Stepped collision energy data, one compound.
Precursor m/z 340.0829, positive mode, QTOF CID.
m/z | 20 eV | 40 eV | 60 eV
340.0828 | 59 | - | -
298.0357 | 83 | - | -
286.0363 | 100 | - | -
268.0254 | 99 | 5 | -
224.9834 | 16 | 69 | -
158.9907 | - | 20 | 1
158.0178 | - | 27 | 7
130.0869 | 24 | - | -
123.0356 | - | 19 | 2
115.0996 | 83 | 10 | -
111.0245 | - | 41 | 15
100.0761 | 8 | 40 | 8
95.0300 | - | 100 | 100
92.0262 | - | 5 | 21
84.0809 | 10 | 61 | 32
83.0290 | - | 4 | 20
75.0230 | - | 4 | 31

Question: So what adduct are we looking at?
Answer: [M+H]+
Question: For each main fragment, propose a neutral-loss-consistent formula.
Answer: 298.0357 C10H11F3NO4S+; 286.0363 C9H11F3NO4S+; 268.0254 C9H9F3NO3S+; 224.9834 C7H4F3O3S+; 123.0356 C3H9NO2S+; 115.0996 C6H13NO+; 100.0761 C5H10NO+; 92.0262 C6H4O+
Question: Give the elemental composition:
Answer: C13H16F3NO4S
Question: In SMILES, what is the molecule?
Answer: CCC1CN(S(=O)(=O)c2ccccc2OC(F)(F)F)CCO1
